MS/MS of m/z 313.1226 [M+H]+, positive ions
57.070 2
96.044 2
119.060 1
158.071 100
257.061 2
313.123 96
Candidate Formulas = C11H21FN2O5S (-0.6 ppm), C22H16O2 (+0.9 ppm), C15H16N6S (-1.3 ppm), C14H26ClFS2 (+1.5 ppm); 27 CHNOPSFCl formulas within 5 ppm
Formula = C15H16N6S
Smiles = c1cccn2c(-c3nnc4sc(C(C)(C)C)nn34)c(C)nc12
Instrument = Orbitrap ID-X
Collision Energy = merged NCE 20/60
